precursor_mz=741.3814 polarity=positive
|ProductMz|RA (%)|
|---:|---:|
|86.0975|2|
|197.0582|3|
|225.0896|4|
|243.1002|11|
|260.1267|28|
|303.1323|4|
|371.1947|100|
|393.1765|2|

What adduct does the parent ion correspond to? [2M+H]+
Q: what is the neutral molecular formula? C19H25F3N2O2
Output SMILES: CC(NC(=O)NCC1(c2cccc(C(F)(F)F)c2)CCOCC1)C1CC1
Instrument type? Bruker timsTOF Pro 2
Energy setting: stepped 20/40/60 eV
CCS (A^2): 266.6
